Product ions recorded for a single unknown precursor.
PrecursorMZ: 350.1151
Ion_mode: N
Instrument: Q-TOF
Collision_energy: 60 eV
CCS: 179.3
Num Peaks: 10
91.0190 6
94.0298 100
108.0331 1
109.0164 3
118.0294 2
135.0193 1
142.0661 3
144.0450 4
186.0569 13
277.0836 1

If [M-H]- is correct, the neutral compound is 350.1151 + 1.0073 = 351.1224 Da.
Tolerance 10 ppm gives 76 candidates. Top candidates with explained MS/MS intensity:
C19H17N3O4 +1.3 ppm, 100%
C16H18FN3O5 -1.9 ppm, 100%
C13H18N7O3P +4.3 ppm, 100%
C14H17F4N3O3 +5.0 ppm, 100%
Rather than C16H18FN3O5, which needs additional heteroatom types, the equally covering C19H17N3O4 is selected (+1.3 ppm, RDBE 13).
Going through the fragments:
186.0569 C11H8NO2-, loss of C8H8N2O2
142.0661 C10H8N-, loss of C9H8N2O4
94.0298 C5H4NO-, loss of C14H12N2O3
91.0190 C6H3O-, loss of C13H13N3O3
Explained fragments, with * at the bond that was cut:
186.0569 *Oc1cccc(Oc2ccccn2)c1
94.0298 *Oc1ccccn1
Hence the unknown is COc1ccc(NC(=O)COc2cccc(Oc3ccccn3)c2)cn1, corresponding to C19H17N3O4.
